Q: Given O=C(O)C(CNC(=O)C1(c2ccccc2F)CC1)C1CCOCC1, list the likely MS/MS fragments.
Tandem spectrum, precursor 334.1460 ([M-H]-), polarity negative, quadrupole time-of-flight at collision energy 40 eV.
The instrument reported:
115.0553|5.3 <C9H7->
116.0503|2.3 <C8H6N->
130.0668|5.5
143.0711|3.4 <C7H11O3->
158.0615|100.0 <C10H8NO->
CCS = 180.0
